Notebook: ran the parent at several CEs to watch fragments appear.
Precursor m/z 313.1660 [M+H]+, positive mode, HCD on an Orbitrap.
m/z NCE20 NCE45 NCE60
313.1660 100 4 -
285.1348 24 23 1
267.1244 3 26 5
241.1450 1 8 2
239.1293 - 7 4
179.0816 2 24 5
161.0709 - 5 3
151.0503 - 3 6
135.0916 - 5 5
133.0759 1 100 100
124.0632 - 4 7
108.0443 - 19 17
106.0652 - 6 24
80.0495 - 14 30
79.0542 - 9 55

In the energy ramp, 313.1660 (C17H21N4O2+) starts as the base peak and 133.0759 (C8H9N2+) ends as it.
Question: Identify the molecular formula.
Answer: C17H20N4O2
Question: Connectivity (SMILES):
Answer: c1cc(CNC(=O)c2ncnc3c2CCCC3)cc(OCC)n1
